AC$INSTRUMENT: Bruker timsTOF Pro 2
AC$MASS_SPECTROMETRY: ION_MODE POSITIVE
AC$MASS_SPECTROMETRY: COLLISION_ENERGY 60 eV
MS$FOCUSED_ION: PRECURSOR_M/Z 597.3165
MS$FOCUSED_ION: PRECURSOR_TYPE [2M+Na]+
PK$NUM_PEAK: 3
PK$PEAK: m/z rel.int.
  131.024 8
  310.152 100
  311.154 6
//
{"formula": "C16H21N3O2", "precursor_ion": "C32H42N6NaO4+", "fragments": "310.152 C16H21N3NaO2+", "smiles": "C12(C(=O)Nc3cc(C)[nH]c(=O)n3)CC3CC(CC(C3)C1)C2"}
